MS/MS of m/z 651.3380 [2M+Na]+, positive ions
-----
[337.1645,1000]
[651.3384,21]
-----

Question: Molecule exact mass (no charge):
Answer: 314.1743
Question: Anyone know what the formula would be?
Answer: C17H22N4O2
Question: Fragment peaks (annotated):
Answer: 337.1645 C17H22N4NaO2+
Question: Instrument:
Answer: Bruker timsTOF Pro 2
Question: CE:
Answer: 20 eV
Question: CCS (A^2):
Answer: 252.9
